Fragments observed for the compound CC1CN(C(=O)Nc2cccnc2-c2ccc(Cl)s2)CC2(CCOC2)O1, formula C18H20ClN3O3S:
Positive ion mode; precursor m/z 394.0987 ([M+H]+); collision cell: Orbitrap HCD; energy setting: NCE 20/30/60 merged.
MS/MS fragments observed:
236.989[100] "C10H6ClN2OS+"|202.020[38]|394.099[13] "C18H21ClN3O3S+"|158.118[13] "C8H16NO2+"|
88.076[4] "C4H10NO+"|174.025[3] "C9H6N2S+"|158.048[2]
